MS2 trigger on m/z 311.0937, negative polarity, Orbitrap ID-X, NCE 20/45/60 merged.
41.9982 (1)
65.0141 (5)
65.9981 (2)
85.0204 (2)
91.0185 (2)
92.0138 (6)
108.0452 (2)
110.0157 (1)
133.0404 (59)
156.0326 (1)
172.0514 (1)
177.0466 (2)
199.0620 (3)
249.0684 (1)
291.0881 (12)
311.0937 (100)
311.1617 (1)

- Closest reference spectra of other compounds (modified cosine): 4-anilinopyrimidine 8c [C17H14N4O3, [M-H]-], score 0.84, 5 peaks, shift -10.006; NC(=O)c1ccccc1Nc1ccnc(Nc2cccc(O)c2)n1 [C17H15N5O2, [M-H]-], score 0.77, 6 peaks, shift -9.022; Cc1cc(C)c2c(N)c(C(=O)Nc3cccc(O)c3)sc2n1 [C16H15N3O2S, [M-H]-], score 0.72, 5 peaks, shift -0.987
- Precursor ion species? [M-H]-
- Formula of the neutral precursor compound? C16H13FN4O2
- Structure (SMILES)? Oc1cccc(Nc2ncc(F)c(Nc3cccc(O)c3)n2)c1
